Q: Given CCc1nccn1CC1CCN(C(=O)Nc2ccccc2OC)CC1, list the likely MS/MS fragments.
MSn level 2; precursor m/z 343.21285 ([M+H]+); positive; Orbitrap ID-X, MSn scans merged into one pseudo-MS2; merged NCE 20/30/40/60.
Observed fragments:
98.09631 100 C6H12N+
41.03860 13 C3H5+
220.14442 11 C12H18N3O+
69.06979 9 C5H9+
70.06505 7 C4H8N+
343.21328 5 C19H27N4O2+
192.14940 5 C11H18N3+
97.07594 5 C5H9N2+
42.03384 5 C2H4N+
68.04938 5 C4H6N+
56.04943 5 C3H6N+
44.04948 5 C2H6N+
124.08679 4
82.05251 3 C4H6N2+
109.07588 3 C6H9N2+
